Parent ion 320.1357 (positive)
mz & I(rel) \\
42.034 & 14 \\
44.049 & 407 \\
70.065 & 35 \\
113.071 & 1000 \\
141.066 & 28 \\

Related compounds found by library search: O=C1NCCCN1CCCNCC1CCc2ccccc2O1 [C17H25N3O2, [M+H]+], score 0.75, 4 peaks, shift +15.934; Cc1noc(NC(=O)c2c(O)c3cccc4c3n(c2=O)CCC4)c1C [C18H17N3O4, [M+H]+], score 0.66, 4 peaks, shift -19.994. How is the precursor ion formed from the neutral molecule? [M+H]+. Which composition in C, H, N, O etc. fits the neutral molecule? C14H17N5O4. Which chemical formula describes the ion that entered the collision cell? C14H18N5O4+. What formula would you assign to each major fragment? 113.071 C5H9N2O+, 70.065 C4H8N+, 44.049 C2H6N+. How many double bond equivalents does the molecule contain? 9. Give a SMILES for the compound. NC(=O)NC(=O)c1cccc(NC(=O)CN2CCCNC2=O)c1. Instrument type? Orbitrap ID-X. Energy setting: 60% (normalized).
